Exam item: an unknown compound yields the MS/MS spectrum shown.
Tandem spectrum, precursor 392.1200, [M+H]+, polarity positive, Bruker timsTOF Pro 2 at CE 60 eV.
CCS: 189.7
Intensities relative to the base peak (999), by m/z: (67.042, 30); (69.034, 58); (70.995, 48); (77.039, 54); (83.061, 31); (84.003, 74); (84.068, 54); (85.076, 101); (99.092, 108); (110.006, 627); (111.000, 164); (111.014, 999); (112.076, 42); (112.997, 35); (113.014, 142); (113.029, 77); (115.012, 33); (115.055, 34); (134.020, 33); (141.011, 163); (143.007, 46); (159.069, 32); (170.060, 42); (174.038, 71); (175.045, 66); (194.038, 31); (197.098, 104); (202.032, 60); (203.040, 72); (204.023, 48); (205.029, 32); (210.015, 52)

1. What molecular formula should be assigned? C19H22ClN3O2S
2. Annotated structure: c1cc(OCc2nc(CN3CCN(C(=O)C4CC4)CC3)cs2)ccc1Cl
